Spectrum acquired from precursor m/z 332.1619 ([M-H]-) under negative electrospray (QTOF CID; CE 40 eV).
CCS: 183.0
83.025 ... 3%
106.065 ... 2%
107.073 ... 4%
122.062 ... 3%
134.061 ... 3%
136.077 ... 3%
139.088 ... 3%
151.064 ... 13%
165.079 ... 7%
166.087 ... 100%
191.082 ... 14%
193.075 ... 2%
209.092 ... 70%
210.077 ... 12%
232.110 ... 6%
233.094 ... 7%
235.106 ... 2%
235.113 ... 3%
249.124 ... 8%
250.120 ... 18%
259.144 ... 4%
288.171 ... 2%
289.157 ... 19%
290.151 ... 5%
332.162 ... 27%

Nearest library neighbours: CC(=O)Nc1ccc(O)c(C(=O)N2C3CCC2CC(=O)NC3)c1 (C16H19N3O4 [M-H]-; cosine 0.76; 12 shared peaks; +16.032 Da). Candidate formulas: C17H23N3O4 (+1.0 ppm), C15H25F2N3OS (+1.6 ppm), C12H26F3N3O2S (-1.8 ppm), C18H19N7 (-3.1 ppm), C15H28NO5P (-4.0 ppm); 33 CHNOPSFCl formulas within 10 ppm. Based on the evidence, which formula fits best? C17H23N3O4. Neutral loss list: CHNO (isocyanic acid) to 289.157. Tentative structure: CCc1[nH]c(C(=O)N2C3CCC2CC(=O)NC3)c(C)c1C(=O)OC.
